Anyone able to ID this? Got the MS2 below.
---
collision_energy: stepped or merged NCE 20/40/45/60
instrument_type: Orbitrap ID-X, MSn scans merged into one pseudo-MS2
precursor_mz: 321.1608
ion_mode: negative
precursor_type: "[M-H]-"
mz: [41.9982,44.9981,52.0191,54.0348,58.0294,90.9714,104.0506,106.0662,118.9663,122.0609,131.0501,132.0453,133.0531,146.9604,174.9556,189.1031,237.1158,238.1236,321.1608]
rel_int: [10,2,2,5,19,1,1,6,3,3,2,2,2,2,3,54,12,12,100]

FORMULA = C20H22N2O2
SMILES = O=C(CCc1ccccc1)Nc1ccc(CC(=O)NC2CC2)cc1
